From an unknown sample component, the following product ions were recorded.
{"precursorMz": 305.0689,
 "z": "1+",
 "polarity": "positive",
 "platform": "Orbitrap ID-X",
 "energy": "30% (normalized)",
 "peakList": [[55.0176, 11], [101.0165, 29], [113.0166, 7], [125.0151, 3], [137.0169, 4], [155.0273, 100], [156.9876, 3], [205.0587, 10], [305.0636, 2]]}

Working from [M+H]+: M = 305.0689 - 1.0073 = 304.0616 Da.
Of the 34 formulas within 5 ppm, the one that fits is C11H11F3N4OS (+3.5 ppm, RDBE 7).
Formulas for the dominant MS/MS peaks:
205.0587 C8H8F3N2O+, loss of C3H4N2S
155.0273 C6H7N2OS+, loss of C5H5F3N2
137.0169 C6H5N2S+, loss of C5H7F3N2O
113.0166 C4H5N2S+, loss of C7H7F3N2O
101.0165 C3H5N2S+, loss of C8H7F3N2O
55.0176 C3H3O+, loss of C8H9F3N4S
Identified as 3-[5-methyl-3-(trifluoromethyl)-1H-pyrazol-1-yl]-N-(1,3-thiazol-2-yl)propanamide (C11H11F3N4OS); SMILES: Cc1cc(C(F)(F)F)nn1CCC(=O)Nc1nccs1
